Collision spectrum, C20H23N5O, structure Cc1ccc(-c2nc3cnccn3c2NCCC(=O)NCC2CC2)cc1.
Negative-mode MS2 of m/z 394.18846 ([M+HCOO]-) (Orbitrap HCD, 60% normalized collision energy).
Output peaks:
| m/z | rel. int. |
|---|---|
| 44.99763 | 100 |
| 112.07608 | 43 |
| 58.02922 | 14 |
| 66.03429 | 4 |
| 41.00274 | 2 |
